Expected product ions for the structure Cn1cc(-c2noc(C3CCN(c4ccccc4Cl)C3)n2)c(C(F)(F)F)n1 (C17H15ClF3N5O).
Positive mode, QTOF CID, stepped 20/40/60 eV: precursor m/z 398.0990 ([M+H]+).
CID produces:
msms = [
    (398.100, 100, "C17H16ClF3N5O+"),
    (358.087, 10, "C17H14ClFN5O+"),
    (338.080, 6, "C17H13ClN5O+"),
    (217.033, 7, "C7H4F3N4O+"),
    (208.053, 17),
    (206.037, 11),
    (189.039, 7, "C6H4F3N4+"),
    (180.058, 50, "C10H11ClN+"),
    (178.042, 8, "C10H9ClN+"),
    (171.049, 4),
    (144.081, 6, "C10H10N+"),
    (143.073, 5),
    (140.026, 21, "C7H7ClN+"),
    (138.011, 27, "C7H5ClN+"),
    (130.066, 5, "C9H8N+"),
    (111.000, 9, "C6H4Cl+")
]
